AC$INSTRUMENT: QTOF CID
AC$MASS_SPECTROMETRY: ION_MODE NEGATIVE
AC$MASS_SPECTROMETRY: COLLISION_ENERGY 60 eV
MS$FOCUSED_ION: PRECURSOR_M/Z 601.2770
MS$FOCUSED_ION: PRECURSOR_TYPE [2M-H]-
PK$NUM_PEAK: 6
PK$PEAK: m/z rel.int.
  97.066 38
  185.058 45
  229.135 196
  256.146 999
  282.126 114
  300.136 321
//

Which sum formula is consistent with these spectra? C16H19N3O3. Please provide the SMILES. CC(C)(CC(=O)O)CC(=O)Nc1cnn(-c2ccccc2)c1. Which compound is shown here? 3,3-dimethyl-4-[(1-phenyl-1H-pyrazol-4-yl)carbamoyl]butanoic acid.
